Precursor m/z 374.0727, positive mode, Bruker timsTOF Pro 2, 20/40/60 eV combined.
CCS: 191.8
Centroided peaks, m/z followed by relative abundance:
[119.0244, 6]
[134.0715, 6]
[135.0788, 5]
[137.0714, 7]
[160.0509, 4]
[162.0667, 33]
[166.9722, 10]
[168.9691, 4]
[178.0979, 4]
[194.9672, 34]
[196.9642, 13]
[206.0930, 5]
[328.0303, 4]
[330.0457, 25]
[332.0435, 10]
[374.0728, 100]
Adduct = [M+H]+
Formula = C18H16ClN3O2S
Name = 3-chloro-N-[6-(morpholin-4-yl)pyridin-3-yl]-1-benzothiophene-2-carboxamide
Smiles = O=C(Nc1ccc(N2CCOCC2)nc1)c1sc2ccccc2c1Cl
